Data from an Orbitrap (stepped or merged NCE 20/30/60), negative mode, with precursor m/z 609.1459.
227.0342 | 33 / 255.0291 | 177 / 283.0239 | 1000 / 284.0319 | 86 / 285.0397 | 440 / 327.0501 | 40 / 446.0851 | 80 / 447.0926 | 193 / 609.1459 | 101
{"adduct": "[M-H]-", "candidate_formulas": "C27H30O16 (-0.3 ppm), C18H27ClF4N8O9 (+1.0 ppm), C18H38ClF2N2O12PS (-1.3 ppm), C18H36ClFO19 (+1.4 ppm), C33H24F6N2OS (+3.0 ppm); 502 CHNOPSFCl formulas within 5 ppm", "formula": "C27H30O16", "fragments": "447.0926 C21H19O11-; 446.0851 C21H18O11-; 327.0501 C17H11O7-; 285.0397 C15H9O6-; 284.0319 C15H8O6-; 283.0239 C15H7O6-; 255.0291 C14H7O5-", "neutral_losses": "C6H10O5 (an anhydrohexose) to 447.0926", "np_class": "Shikimates and Phenylpropanoids / Flavonoids / Flavonols", "smiles": "O=c1c(OC2OC(CO)C(O)C(O)C2O)c(-c2ccc(O)cc2)oc2cc(OC3OC(CO)C(O)C(O)C3O)cc(O)c12", "name": "Kaempferol 3,7-diglucoside", "reported_from": "Vicia faba, Trigonella foenum-graecum, Wisteria floribunda and 11 more"}
